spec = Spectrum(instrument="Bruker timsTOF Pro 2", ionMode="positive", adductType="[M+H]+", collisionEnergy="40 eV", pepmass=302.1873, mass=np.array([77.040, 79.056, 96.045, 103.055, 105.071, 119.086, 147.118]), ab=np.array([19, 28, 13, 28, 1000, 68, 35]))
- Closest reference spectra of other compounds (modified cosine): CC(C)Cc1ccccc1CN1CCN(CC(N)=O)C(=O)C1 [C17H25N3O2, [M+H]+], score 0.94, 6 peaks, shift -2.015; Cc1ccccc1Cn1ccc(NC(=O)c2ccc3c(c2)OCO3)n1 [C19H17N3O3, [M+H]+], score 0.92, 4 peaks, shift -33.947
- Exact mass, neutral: 301.1790
- Molecular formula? C17H23N3O2
- For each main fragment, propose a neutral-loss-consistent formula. 147.118 C11H15+, 105.071 C8H9+
- Count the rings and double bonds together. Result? 8
- What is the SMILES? Cc1cc(CNC(=O)NC(c2ccccc2C)C(C)C)on1
